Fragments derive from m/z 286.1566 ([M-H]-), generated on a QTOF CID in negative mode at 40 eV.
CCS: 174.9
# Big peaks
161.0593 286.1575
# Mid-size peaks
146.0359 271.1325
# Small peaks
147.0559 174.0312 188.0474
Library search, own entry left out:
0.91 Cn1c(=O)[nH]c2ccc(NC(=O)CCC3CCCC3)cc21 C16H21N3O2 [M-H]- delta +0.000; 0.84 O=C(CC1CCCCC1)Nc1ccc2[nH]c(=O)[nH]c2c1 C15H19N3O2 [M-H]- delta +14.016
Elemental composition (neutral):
C16H21N3O2
Assign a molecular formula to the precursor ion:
C16H20N3O2-
Identify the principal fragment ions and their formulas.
271.1325 C15H17N3O2-; 188.0474 C9H6N3O2-; 146.0359 C7H4N3O-
What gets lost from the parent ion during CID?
CH3 (a methyl radical) to 271.1325
Which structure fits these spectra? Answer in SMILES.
Cn1c(=O)[nH]c2ccc(NC(=O)C3CCCCCC3)cc21
